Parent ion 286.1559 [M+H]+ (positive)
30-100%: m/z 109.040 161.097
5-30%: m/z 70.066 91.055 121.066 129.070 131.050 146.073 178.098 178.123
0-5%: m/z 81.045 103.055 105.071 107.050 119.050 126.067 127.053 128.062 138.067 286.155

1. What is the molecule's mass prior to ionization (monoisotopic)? 285.1477
2. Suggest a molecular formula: C16H19N3O2
3. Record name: 4-[2-(4-methoxyphenyl)pyrrolidine-1-carbonyl]-5-methyl-1H-imidazole
4. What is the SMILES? COc1ccc(C2CCCN2C(=O)c2nc[nH]c2C)cc1
5. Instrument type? Bruker timsTOF Pro 2
6. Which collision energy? 20/40/60 eV combined
7. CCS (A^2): 168.2
